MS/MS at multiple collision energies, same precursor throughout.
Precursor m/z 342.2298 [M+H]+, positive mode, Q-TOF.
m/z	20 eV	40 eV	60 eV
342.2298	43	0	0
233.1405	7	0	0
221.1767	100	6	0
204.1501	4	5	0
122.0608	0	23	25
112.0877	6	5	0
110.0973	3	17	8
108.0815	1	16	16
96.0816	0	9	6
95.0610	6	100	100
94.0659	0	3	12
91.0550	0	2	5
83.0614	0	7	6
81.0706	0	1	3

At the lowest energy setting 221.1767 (C12H21N4+) is the base peak; at the highest, 95.0610 (C5H7N2+) is.
Fragments: 221.1767 C12H21N4+; 122.0608 C7H8NO+; 110.0973 C7H12N+; 108.0815 C7H10N+; 95.0610 C5H7N2+; 94.0659 C6H8N+
Formula: C19H27N5O
Smiles: c1cc(C)nc(CN(Cc2nccn2C)C2CC23CCNCC3)c1O
